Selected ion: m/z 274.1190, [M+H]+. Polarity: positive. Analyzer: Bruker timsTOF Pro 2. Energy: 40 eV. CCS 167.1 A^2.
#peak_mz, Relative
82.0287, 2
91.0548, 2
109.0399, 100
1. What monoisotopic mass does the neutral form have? 273.1113
2. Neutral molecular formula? C14H15N3O3
3. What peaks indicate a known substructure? 91.0548 = benzyl/tropylium
4. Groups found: carboxylic acid, amide, benzene ring, pyrazole
5. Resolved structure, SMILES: Cn1cc(C(=O)Nc2ccc(CCC(=O)O)cc2)cn1
